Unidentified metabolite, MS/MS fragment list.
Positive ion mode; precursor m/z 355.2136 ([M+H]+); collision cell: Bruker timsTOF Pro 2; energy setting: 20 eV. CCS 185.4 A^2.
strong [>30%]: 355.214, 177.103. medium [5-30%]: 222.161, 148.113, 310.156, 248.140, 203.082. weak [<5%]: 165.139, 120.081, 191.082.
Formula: C20H26N4O2
Name: 2-[(benzylcarbamoyl)amino]-N-[2-(dimethylamino)-1-phenylethyl]acetamide
Smiles: CN(C)CC(NC(=O)CNC(=O)NCc1ccccc1)c1ccccc1
